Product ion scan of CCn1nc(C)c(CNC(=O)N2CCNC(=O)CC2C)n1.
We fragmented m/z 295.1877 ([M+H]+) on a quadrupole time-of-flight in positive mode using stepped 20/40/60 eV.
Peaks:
Peak m/z | Height | Ion
:--- | :--- | :---
86.0608 | 0.44 | C4H8NO+
87.0557 | 0.04 | C3H7N2O+
87.0923 | 0.11 | C4H11N2+
96.0563 | 0.21 | C4H6N3+
112.0767 | 0.09 | C6H10NO+
113.0719 | 0.46 | C5H9N2O+
124.0877 | 1.00 | C6H10N3+
129.1029 | 0.58 | C6H13N2O+
236.1509 | 0.03 | C11H18N5O+
295.1879 | 0.15 | C13H23N6O2+
